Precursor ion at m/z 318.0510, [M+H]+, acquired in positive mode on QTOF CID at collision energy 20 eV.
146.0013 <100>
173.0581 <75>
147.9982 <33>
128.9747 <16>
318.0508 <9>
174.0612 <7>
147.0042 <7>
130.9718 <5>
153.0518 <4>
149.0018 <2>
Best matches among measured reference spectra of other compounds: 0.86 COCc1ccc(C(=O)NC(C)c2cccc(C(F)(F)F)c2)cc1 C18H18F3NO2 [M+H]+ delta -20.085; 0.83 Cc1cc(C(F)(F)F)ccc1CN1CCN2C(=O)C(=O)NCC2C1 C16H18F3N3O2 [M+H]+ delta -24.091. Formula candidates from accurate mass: C14H11ClF3NO2 (+2.2 ppm), C7H13F5NO5P (-4.5 ppm), C20H6F3N (-4.8 ppm), C9H11F4N3O3S (-6.3 ppm); 75 CHNOPSFCl formulas within 10 ppm. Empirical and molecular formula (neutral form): C14H11ClF3NO2. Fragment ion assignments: 173.0581 C9H8F3+, 146.0013 C5H5ClNO2+, 128.9747 C5H2ClO2+. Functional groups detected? amide, benzene ring, furan, trifluoromethyl, aryl chloride. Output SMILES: CC(NC(=O)c1ccc(Cl)o1)c1ccc(C(F)(F)F)cc1.
